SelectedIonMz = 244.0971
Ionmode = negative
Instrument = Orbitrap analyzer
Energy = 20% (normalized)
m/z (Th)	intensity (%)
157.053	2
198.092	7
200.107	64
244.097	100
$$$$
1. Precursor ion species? [M-H]-
2. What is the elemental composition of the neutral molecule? C14H15NO3
3. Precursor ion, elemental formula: C14H14NO3-
4. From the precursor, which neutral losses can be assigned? CO2 (carbon dioxide) to 200.107; CH2O2 (formic acid (or H2O + CO)) to 198.092
5. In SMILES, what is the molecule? O=C(O)C1C2CCC(C2)N1C(=O)c1ccccc1
